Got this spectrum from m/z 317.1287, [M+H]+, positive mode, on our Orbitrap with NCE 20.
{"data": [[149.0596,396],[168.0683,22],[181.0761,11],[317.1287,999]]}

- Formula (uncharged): C20H16N2O2
- Any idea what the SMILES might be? CC(=O)Oc1ccc(Cn2cnc3cc4ccccc4cc32)cc1
